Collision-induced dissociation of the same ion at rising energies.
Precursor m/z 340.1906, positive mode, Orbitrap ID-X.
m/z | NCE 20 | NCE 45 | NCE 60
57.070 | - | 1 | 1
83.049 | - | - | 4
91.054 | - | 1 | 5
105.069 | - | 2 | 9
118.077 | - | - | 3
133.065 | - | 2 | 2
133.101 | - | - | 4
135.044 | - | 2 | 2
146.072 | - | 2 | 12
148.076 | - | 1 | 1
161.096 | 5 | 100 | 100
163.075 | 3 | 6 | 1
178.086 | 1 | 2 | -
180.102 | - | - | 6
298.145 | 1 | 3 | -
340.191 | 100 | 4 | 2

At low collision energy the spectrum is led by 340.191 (C21H26NO3+); at high energy, 161.096 (C11H13O+) takes over.
1. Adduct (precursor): [M+H]+
2. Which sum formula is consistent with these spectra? C21H25NO3
3. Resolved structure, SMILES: CCCc1cc2c(cc1NC(=O)c1ccc(C(C)(C)C)cc1)OCO2
